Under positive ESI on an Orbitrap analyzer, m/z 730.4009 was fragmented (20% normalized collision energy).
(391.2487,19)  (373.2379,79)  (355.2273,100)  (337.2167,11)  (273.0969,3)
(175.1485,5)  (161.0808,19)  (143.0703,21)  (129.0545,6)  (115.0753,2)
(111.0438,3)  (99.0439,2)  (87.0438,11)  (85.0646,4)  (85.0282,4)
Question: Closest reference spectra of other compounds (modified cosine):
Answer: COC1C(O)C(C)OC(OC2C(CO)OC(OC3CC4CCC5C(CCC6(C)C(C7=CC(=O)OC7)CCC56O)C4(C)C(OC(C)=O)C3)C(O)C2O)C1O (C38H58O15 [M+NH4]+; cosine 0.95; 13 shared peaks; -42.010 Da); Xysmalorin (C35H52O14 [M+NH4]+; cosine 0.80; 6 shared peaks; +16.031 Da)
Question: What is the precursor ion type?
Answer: [M+NH4]+
Question: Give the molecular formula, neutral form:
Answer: C36H56O14
Question: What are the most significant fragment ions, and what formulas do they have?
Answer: 391.2487 C23H35O5+; 373.2379 C23H33O4+; 355.2273 C23H31O3+; 337.2167 C23H29O2+; 161.0808 C7H13O4+; 143.0703 C7H11O3+; 129.0545 C6H9O3+; 87.0438 C4H7O2+
Question: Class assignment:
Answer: Steroid lactones
Question: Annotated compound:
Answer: Acobioside a
Question: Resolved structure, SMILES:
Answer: COC1C(O)C(OC2CC(O)C3(C)C(CCC4C3CCC3(C)C(C5=CC(=O)OC5)CCC43O)C2)OC(C)C1OC1OC(CO)C(O)C(O)C1O
